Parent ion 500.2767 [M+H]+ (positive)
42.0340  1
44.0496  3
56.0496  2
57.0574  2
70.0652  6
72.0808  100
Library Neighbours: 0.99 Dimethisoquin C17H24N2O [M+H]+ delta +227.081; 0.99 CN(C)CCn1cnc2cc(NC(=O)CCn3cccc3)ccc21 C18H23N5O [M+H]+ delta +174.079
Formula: C28H33N7O2
Fragments: 72.0808 C4H10N+, 70.0652 C4H8N+
Class: Indoles and derivatives / N-alkylindoles
Name: osimertinib
Smiles: C=CC(=O)Nc1cc(Nc2nccc(-c3cn(C)c4ccccc34)n2)c(OC)cc1N(C)CCN(C)C
Instrument: Orbitrap ID-X
Collision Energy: NCE 60
